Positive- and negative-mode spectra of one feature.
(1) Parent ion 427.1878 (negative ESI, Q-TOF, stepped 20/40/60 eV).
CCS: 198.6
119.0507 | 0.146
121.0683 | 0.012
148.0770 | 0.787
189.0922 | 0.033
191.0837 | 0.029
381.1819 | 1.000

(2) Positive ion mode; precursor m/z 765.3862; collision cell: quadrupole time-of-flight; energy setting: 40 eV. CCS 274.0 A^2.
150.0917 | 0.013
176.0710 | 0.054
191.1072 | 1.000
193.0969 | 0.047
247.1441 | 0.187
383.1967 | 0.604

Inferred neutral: 382.1896 from 427.1878 as [M+HCOO]-; 382.1895 from 765.3862 as [2M+H]+
{"formula": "C22H26N2O4", "fragments": "from the [M+HCOO]- precursor, 381.1819 C22H25N2O4-; 189.0922 C12H13O2-; 148.0770 C9H10NO-; 119.0507 C8H7O-", "smiles": "CC(C)C(NC(=O)N1CCc2ccc(O)cc2C1)c1ccc2c(c1)OCCO2", "name": "N-[1-(2,3-dihydro-1,4-benzodioxin-6-yl)-2-methylpropyl]-7-hydroxy-1,2,3,4-tetrahydroisoquinoline-2-carboxamide"}
